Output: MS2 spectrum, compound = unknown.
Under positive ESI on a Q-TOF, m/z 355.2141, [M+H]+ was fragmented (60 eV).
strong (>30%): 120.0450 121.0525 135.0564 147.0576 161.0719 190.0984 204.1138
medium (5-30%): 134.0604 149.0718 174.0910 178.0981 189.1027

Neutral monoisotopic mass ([M+H]+): 355.2141 - 1.0073 = 354.2068 Da
My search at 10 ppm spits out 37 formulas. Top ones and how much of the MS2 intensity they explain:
C13H26N10S +1.6 ppm, 100%
C20H26N4O2 +3.5 ppm, 100%
C15H27ClN8 +5.9 ppm, 100%
Explained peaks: C20H26N4O2 ties C13H26N10S. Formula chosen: C20H26N4O2 (+3.5 ppm, RDBE 10).
Identify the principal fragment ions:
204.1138 C11H14N3O+, loss of C9H13NO
190.0984 C10H12N3O+, loss of C10H15NO
189.1027 C11H13N2O+, loss of C9H14N2O
178.0981 C9H12N3O+, loss of C11H15NO
174.0910 C11H12NO+, loss of C9H15N3O
161.0719 C9H9N2O+, loss of C11H18N2O
147.0576 C8H7N2O+, loss of C12H20N2O
135.0564 C7H7N2O+, loss of C13H20N2O
120.0450 C7H6NO+, loss of C13H21N3O
Matched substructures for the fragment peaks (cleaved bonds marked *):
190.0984 *C(*)CNc1ccc(C(=O)N(C)C)cn1
189.1027 *NCC1CCN(c2ccccc2O*)C1
178.0981 *CNc1ccc(C(=O)N(C)C)cn1
174.0910 *C1CCN(c2ccccc2OC)C1
Compound: c1cccc(OC)c1N1CCC(CNc2ccc(C(=O)N(C)C)cn2)C1; Formula: C20H26N4O2
